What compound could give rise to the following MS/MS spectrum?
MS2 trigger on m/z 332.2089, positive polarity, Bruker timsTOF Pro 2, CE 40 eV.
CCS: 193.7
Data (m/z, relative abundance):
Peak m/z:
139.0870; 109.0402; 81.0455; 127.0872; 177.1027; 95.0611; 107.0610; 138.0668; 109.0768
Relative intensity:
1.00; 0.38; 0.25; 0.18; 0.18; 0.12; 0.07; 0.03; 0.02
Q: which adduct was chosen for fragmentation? [M+H]+. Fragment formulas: 139.0870 C7H11N2O+; 109.0402 C5H5N2O+; 81.0455 C4H5N2+. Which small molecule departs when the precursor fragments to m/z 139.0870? C10H15N3O. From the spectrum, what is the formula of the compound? C17H25N5O2. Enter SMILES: COCCn1cc(CNC(=O)c2cnn(C3CCCC3)c2C)cn1.
